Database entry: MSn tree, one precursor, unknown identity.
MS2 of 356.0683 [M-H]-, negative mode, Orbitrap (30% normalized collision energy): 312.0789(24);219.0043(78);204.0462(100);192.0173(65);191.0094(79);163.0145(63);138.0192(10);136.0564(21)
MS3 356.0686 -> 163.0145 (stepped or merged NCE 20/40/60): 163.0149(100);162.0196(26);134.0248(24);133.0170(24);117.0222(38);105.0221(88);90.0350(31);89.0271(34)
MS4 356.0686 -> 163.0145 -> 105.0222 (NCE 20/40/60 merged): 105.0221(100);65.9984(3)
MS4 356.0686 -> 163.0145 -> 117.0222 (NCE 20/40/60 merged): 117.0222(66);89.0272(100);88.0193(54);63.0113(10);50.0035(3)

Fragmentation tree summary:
C17H11FN3O5- -(C10H8FNO2)-> C7H3N2O3- -(CNO2)-> C6H3NO-
C17H11FN3O5- -(C10H8FNO2)-> C7H3N2O3- -(NO2)-> C7H3NO-
{"formula": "C17H12FN3O5", "smiles": "O=[N+]([O-])c1ccc2c(c1)oc(=O)n2CC(=O)N1CCc2ccc(F)cc21"}
